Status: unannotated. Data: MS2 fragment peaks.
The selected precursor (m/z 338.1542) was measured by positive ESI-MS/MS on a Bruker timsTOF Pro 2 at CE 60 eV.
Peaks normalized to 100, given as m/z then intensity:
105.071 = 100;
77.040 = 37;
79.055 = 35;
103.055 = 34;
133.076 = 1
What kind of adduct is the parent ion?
[M+H]+
What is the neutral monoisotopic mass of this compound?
337.1460
What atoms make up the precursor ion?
C16H24N3O3S+
Top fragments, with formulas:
105.071 C8H9+, 103.055 C8H7+, 77.040 C6H5+
Anything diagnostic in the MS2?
77.040 = phenyl
Chemical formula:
C16H23N3O3S
Enter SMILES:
Cc1ccc(S(=O)(=O)NC(C)c2nc(C(C)(C)C)no2)cc1C
